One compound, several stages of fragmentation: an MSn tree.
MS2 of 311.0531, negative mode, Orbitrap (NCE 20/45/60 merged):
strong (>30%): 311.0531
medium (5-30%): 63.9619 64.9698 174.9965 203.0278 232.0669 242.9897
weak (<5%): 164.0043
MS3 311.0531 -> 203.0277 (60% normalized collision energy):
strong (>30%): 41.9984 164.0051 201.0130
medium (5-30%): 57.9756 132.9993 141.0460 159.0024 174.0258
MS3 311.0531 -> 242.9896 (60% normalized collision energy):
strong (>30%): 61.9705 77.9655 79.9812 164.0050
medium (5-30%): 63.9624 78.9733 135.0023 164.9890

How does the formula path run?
C13H15N2O3S2- -(C5H8)-> C8H7N2O3S2-
The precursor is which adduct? [M-H]-. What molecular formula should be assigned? C13H16N2O3S2. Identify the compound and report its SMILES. C1CCC(NS(=O)(=O)c2ccc3c(c2)sc(=O)n3C)C1. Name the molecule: N-cyclopentyl-3-methyl-2-oxo-2,3-dihydro-1,3-benzothiazole-6-sulfonamide.
